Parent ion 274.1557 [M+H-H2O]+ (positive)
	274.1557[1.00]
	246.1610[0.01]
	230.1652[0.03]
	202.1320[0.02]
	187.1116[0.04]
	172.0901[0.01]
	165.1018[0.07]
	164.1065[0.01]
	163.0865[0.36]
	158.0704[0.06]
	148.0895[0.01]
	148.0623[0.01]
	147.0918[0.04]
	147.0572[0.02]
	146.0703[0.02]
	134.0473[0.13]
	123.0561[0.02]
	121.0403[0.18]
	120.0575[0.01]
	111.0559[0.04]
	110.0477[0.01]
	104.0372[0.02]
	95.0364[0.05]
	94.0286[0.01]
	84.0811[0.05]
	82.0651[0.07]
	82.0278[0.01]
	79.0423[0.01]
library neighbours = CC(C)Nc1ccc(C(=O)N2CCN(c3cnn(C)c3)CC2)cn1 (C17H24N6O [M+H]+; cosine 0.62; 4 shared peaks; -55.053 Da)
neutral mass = 291.1583
candidate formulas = C8H21N9OS (0.0 ppm), C15H21N3O3 (+2.4 ppm), C14H26ClNO3 (-3.9 ppm), C10H22ClN7O (+5.3 ppm), C12H25N3O3S (-9.2 ppm); 14 CHNOPSFCl formulas within 10 ppm
formula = C15H21N3O3
fragments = 165.1018 C9H13N2O+, 163.0865 C9H11N2O+, 134.0473 C7H6N2O+, 121.0403 C6H5N2O+, 82.0651 C5H8N+
smiles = c1cc(O)c(NC(=O)C2CCCCN2C(=O)CCC)cn1
instrument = Bruker timsTOF Pro 2
collision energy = 20/40/60 eV combined
ccs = 160.5
